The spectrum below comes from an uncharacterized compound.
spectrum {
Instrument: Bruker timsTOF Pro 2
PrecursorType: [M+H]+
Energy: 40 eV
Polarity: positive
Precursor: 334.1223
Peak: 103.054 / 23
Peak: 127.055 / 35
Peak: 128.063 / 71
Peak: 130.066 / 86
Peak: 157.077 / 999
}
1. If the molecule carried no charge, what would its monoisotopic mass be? 333.1147
2. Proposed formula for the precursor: C16H20N3O3S+
3. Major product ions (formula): 157.077 C10H9N2+
4. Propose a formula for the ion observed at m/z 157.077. C10H9N2+
5. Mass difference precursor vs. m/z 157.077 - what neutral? C6H11NO3S
6. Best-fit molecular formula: C16H19N3O3S
7. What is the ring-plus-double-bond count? 9
8. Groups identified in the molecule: amide, sulfone, benzene ring, pyrazole
9. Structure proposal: CC(C(=O)NC1CC1)S(=O)(=O)Cc1ccc(-n2cccn2)cc1
